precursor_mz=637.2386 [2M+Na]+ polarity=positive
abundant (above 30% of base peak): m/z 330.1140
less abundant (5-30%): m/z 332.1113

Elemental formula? C16H21NO3S
Molecular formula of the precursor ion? C32H42N2NaO6S2+
Instrument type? Bruker timsTOF Pro 2
CE: 20 eV
CCS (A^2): 244.9
